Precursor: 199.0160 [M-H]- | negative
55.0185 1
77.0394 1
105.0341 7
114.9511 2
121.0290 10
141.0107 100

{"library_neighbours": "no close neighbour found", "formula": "C9H9ClO3", "fragments": "141.0107 C7H6ClO-; 121.0290 C7H5O2-; 105.0341 C7H5O-", "rdbe": "5", "class": "Benzenoids > Benzene and substituted derivatives > Phenoxyacetic acid derivatives", "smiles": "Cc1cc(Cl)ccc1OCC(=O)O", "name": "MCPA", "instrument": "Orbitrap ID-X", "collision_energy": "60% (normalized)"}
